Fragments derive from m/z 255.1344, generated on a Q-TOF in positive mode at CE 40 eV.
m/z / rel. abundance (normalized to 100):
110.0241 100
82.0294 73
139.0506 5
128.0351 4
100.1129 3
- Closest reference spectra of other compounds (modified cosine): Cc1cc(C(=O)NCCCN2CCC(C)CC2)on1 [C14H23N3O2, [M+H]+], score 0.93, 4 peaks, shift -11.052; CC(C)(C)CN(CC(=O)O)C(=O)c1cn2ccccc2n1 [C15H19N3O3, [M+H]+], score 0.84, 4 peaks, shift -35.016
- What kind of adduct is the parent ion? [M+H]+
- What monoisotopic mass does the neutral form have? 254.1267
- Formula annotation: C12H18N2O4
- Determine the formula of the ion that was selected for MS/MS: C12H19N2O4+
- What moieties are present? carboxylic acid; amide
- Structural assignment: Cc1ncoc1C(=O)N(CC(=O)O)CC(C)(C)C
